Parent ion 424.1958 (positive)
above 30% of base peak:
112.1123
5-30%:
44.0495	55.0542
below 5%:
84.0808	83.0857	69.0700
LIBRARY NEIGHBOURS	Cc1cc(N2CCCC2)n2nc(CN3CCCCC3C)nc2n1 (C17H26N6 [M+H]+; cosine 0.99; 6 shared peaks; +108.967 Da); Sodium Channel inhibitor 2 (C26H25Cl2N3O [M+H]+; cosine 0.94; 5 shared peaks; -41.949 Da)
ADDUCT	[M+H]+
CANDIDATE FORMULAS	C15H30FN7O2S2 (-0.3 ppm), C20H24F3N5O2 (+0.7 ppm), C20H27F2N5OS (-4.5 ppm); 59 CHNOPSFCl formulas within 5 ppm
FORMULA	C20H24F3N5O2
PRECURSOR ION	C20H25F3N5O2+
FRAGMENTS	112.1123 C7H14N+, 84.0808 C5H10N+, 83.0857 C6H11+, 55.0542 C4H7+, 44.0495 C2H6N+
SMILES	CC1CCCCN1CC(=O)Nc1ccc(F)c(NC(=O)c2cnn(C)c2C(F)F)c1
INSTRUMENT	Orbitrap ID-X
COLLISION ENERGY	NCE 60
